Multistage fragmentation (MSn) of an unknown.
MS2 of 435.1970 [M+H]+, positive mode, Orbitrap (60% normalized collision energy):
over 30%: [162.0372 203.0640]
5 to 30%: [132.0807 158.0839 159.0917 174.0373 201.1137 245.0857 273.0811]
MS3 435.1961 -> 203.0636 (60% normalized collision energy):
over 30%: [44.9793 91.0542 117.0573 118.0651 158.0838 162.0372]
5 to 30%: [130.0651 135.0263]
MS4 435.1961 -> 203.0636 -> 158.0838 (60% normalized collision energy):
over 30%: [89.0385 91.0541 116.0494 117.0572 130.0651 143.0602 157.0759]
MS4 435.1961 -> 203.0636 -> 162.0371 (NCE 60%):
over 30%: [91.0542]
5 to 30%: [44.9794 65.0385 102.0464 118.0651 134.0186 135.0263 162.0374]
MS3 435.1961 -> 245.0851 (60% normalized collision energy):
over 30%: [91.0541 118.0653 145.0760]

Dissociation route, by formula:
C23H27N6OS+ -(C12H16N4O)-> C11H11N2S+ -(CHS)-> C10H10N2+
C23H27N6OS+ -(C12H16N4O)-> C11H11N2S+ -(C2H3N)-> C9H8NS+
C23H27N6OS+ -(C11H14N2O)-> C12H13N4S+
Formula	C23H26N6OS
Smiles	Cc1ccc(N2CCn3c(SCC(=O)N4CCN(c5ccccc5)CC4)nnc32)cc1
